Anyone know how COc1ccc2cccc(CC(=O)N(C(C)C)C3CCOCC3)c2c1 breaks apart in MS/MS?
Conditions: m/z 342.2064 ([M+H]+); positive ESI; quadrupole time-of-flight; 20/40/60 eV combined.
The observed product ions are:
dominant (30-100%) | 171.081 [C12H11O+] / 342.207 [C21H28NO3+]
intermediate (5-30%) | 144.139 [C8H18NO+] / 128.063 [C10H8+] / 258.150 [C16H20NO2+] / 270.149 [C17H20NO2+] / 156.058 [C11H8O+]
minor (0-5%) | 228.102 [C14H14NO2+] / 300.160 [C18H22NO3+] / 199.077 [C13H11O2+] / 102.092 [C5H12NO+] / 72.081 [C4H10N+]
Ion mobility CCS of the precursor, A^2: 183.2
